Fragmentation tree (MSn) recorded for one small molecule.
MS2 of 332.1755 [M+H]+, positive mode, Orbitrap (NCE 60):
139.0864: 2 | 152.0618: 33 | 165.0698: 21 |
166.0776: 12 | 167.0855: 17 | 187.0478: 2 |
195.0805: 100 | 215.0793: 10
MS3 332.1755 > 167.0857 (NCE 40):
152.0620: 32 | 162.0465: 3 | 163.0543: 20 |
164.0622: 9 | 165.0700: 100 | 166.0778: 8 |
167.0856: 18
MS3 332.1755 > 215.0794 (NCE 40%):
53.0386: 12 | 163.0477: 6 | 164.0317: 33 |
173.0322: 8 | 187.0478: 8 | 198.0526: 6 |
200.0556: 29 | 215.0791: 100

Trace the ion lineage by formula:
C21H22N3O+ -(C8H11N3O)-> C13H11+
1. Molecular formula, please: C21H21N3O
2. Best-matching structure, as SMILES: Cn1nc2c(c1NC(=O)c1ccc(Cc3ccccc3)cc1)CCC2
